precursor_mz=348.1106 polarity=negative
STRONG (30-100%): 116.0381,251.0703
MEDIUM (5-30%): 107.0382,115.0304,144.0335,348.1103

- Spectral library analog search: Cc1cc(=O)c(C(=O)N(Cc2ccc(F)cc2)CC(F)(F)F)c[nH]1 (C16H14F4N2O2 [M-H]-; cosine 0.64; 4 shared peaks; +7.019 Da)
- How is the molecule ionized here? [M-H]-
- What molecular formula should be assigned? C18H15N5O3
- To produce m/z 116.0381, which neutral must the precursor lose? C11H10N3O3
- DBE: 14
- Functional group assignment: amide, benzene ring, imidazole
- Putative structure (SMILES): c1cc(NC(=O)c2ccc3[nH]cnc3c2)ccc1OCc1nnc(C)o1
- Which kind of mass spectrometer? Bruker timsTOF Pro 2
- Which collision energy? 20/40/60 eV combined
- CCS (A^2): 193.9
